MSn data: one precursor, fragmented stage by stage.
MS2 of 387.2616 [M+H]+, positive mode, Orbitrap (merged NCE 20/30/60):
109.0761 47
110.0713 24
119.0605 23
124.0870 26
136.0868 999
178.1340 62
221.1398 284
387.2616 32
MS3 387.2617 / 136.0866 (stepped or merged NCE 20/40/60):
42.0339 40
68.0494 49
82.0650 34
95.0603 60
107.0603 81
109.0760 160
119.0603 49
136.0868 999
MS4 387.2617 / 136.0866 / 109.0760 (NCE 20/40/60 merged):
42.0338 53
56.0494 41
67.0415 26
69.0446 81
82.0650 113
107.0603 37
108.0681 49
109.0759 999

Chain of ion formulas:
C19H31N8O+, minus C12H21N5O gives C7H10N3+, minus CHN gives C6H9N2+
What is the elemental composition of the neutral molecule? C19H30N8O. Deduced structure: Cc1cc(N2CCCC(NC(=O)N(C)Cc3cnc(N(C)C)nc3)C2)n(C)n1.
